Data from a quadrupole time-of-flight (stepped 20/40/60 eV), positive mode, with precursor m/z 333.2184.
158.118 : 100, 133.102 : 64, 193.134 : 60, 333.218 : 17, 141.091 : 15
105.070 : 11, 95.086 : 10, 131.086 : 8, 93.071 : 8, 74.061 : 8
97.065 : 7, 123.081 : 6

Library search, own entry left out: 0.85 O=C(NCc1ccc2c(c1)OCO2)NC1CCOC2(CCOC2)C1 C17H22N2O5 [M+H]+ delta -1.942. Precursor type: [M+H]+. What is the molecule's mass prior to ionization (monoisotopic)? 332.2100. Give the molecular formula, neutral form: C19H28N2O3. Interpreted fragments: 193.134 C11H17N2O+, 158.118 C8H16NO2+, 133.102 C10H13+. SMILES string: Cc1cccc(C)c1CCNC(=O)NC1CCOC2(CCOC2)C1. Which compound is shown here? 1-[2-(2,6-dimethylphenyl)ethyl]-3-{2,6-dioxaspiro[4.5]decan-9-yl}urea.
